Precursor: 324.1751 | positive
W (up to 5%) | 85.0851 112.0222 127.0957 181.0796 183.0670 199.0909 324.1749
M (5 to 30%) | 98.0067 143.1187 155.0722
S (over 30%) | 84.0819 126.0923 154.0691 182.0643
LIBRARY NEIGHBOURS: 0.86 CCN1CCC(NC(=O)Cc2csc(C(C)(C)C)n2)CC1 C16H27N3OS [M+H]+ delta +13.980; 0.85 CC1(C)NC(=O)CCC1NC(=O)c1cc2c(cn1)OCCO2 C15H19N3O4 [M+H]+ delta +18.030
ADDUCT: [M+H]+
CANDIDATE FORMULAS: C11H20F3N7O (-1.0 ppm), C16H25N3O2S (+3.3 ppm), C14H27FNO4P (+5.1 ppm); 27 CHNOPSFCl formulas within 10 ppm
FORMULA: C16H25N3O2S
FRAGMENTS: 182.0643 C9H12NOS+, 154.0691 C8H12NS+, 84.0819 C5H10N+
DIAGNOSTIC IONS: 84.0819 = tetrahydropyridinium (piperidine type)
SMILES: CC(=O)N1CCC(NC(=O)Cc2csc(C(C)(C)C)n2)CC1
INSTRUMENT: Bruker timsTOF Pro 2
COLLISION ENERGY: 40 eV
